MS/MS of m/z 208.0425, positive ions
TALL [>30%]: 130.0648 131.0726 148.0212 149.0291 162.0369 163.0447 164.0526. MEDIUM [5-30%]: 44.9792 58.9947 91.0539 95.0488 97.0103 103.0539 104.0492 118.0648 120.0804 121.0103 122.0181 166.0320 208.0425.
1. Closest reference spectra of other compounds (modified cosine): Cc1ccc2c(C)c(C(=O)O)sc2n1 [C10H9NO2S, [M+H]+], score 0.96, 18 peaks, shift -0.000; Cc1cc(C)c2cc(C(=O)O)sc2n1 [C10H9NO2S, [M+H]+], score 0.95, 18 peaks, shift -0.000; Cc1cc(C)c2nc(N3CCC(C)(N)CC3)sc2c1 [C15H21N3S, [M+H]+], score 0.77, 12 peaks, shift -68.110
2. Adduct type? [M+H]+
3. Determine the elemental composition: C10H9NO2S
4. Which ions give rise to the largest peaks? 164.0526 C9H10NS+; 149.0291 C8H7NS+; 148.0212 C8H6NS+
5. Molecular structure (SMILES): Cc1ccnc2sc(C(=O)O)c(C)c12
6. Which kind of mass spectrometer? Orbitrap ID-X
7. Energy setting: NCE 60%
